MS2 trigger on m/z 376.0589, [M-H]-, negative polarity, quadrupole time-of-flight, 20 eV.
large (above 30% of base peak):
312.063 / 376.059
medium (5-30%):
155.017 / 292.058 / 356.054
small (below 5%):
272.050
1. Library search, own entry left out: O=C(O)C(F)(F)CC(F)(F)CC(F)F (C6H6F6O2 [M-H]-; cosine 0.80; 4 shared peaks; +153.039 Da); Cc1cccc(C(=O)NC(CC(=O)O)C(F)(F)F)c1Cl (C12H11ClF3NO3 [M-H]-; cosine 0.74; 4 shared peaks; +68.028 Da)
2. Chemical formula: C14H14F3N3O4S
3. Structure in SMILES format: Cc1cc(S(=O)(=O)Nc2cc(C)n(CC(F)(F)F)n2)ccc1C(=O)O
